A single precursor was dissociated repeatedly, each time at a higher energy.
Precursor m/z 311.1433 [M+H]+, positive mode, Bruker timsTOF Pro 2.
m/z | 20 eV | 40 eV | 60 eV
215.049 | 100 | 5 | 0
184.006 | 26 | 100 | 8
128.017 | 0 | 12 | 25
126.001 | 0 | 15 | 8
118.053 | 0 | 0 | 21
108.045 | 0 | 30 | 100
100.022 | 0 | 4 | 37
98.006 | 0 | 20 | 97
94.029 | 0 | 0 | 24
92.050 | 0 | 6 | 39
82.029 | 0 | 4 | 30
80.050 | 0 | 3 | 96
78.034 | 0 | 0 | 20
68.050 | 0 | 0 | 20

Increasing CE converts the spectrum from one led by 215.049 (C8H11N2O3S+) to one led by 108.045 (C6H6NO+).
{"fragments": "215.049 C8H11N2O3S+; 184.006 C7H6NO3S+; 128.017 C5H6NOS+; 126.001 C5H4NOS+; 118.053 C7H6N2+; 108.045 C6H6NO+; 100.022 C4H6NS+; 98.006 C4H4NS+", "formula": "C15H22N2O3S", "smiles": "CN(C(=O)c1ncccc1S(C)(=O)=O)C1CCCCCC1"}
